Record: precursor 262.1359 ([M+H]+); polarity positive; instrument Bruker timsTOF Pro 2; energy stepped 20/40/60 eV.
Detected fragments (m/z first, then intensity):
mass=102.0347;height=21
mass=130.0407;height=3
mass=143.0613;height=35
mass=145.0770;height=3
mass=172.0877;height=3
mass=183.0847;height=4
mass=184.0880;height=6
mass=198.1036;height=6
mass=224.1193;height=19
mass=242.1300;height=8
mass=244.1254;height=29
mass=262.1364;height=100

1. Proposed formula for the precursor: C14H17FN3O+
2. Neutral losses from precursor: H2O (water) to 244.1254; FH (hydrogen fluoride) to 242.1300
3. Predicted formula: C14H16FN3O
4. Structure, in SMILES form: Cc1nc2ccccc2nc1N1CC(F)CC1CO
